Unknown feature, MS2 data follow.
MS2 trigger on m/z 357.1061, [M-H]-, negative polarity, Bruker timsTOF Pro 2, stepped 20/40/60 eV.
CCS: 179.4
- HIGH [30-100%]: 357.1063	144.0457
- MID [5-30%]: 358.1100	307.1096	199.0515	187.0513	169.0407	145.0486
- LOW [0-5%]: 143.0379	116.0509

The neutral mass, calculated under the [M-H]- assumption, is 357.1061 + 1.0073 = 358.1134 Da.
102 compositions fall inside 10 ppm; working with C19H16F2N2O3 (+1.3 ppm; RDBE 12).
Peak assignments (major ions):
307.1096 C18H15N2O3-, loss of CF2
199.0515 C11H7N2O2-, loss of C8H8F2O
187.0513 C10H7N2O2-, loss of C9H8F2O
169.0407 C10H5N2O-, loss of C9H10F2O2
144.0457 C9H6NO-, loss of C10H9F2NO2
143.0379 C9H5NO-, loss of C10H10F2NO2
The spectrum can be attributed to N-{2-[2-(difluoromethoxy)phenyl]ethyl}-1-oxo-1,2-dihydroisoquinoline-4-carboxamide, C19H16F2N2O3, O=C(NCCc1ccccc1OC(F)F)c1c[nH]c(=O)c2ccccc12.
Isomeric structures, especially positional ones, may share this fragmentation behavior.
